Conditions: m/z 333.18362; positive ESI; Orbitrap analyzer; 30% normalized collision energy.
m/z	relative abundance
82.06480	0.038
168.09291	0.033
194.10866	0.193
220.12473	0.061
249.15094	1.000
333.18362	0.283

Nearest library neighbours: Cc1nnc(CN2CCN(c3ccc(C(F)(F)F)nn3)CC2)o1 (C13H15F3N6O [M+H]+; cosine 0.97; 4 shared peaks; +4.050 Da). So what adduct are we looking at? [M+H]+. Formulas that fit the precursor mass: C16H21FN6O (+0.8 ppm), C18H25ClN4 (-1.3 ppm), C12H26F2N2O6 (+1.4 ppm), C15H25F5O2 (-3.4 ppm), C23H24O2 (-3.9 ppm); 18 CHNOPSFCl formulas within 5 ppm. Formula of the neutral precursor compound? C16H21FN6O. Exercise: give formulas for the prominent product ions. 249.15094 C13H18FN4+, 220.12473 C12H15FN3+, 194.10866 C10H13FN3+. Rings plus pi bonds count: 9. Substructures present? tertiary amine; piperazine; pyrimidine; aryl fluoride. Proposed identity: 2-cyclopropyl-5-fluoro-4-methyl-6-{4-[(5-methyl-1,3,4-oxadiazol-2-yl)methyl]piperazin-1-yl}pyrimidine. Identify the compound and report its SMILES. Cc1nnc(CN2CCN(c3nc(C4CC4)nc(C)c3F)CC2)o1.
